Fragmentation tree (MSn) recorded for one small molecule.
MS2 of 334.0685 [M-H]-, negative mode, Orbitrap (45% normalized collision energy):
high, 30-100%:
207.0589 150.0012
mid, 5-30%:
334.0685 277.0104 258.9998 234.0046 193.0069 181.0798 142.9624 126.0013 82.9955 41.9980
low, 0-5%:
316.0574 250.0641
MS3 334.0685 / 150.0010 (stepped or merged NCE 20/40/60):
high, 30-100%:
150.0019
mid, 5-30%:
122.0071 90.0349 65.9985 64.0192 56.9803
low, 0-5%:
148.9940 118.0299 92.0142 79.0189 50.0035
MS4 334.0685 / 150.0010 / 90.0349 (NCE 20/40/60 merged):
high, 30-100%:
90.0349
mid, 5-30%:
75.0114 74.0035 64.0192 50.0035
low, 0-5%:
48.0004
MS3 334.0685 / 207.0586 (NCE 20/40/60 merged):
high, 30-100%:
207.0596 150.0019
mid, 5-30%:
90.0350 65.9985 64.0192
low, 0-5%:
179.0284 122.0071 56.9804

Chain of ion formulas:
C15H16N3O2S2-, minus C8H12N2OS gives C7H4NOS-, minus COS gives C6H4N-
C15H16N3O2S2-, minus C5H5NOS gives C10H11N2OS-
FORMULA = C15H17N3O2S2
SMILES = CCN1CCc2c(sc(NC(=O)c3cccs3)c2C(N)=O)C1
